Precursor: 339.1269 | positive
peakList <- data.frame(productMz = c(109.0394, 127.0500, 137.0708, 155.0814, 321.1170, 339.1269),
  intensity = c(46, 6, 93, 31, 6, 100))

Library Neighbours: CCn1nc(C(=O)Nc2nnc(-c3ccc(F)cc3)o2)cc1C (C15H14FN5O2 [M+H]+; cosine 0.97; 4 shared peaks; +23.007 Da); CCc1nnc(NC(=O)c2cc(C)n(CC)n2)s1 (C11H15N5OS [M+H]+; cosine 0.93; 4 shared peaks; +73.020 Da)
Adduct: [M+H]+
Candidate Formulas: C10H22N6O3S2 (+0.4 ppm), C18H18N4OS (-1.5 ppm), C12H20ClF5N2O (+3.5 ppm); 34 CHNOPSFCl formulas within 5 ppm
Formula: C18H18N4OS
Neutral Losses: H2O (water) to 321.1170
Smiles: CCn1nc(C(=O)Nc2nc3c(s2)CCc2ccccc2-3)cc1C
Instrument: Orbitrap ID-X
Collision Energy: NCE 20/30/45/60 merged
